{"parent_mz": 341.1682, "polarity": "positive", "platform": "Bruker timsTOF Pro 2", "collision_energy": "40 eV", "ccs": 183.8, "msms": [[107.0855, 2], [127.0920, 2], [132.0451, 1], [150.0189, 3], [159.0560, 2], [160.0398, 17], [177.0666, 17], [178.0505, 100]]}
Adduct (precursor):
[M+H]+
Elemental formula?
C17H22F2N2O3
Which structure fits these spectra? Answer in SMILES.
O=C(NCCC1CCC(F)(F)CC1)c1coc2c1C(=O)NCCC2
